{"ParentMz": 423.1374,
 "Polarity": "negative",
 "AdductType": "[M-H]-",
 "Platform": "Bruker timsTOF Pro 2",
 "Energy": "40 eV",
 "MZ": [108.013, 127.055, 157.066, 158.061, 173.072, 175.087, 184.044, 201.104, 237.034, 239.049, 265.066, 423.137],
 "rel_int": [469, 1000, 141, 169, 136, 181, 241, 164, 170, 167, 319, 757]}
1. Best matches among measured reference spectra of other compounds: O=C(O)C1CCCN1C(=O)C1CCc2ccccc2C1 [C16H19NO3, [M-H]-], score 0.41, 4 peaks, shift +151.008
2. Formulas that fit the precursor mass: C12H24ClF3N6O5 (-0.5 ppm), C23H24N2O4S (-2.4 ppm), C11H18F6N8O3 (+9.6 ppm), C20H31Cl2FO2S (+9.6 ppm); 218 CHNOPSFCl formulas within 10 ppm
3. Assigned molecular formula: C23H24N2O4S
4. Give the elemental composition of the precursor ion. C23H23N2O4S-
5. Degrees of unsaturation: 13
6. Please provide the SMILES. CCNS(=O)(=O)c1cccc(C(=O)N2CC(OCc3cccc4ccccc34)C2)c1
7. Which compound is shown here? N-ethyl-3-{3-[(naphthalen-1-yl)methoxy]azetidine-1-carbonyl}benzene-1-sulfonamide
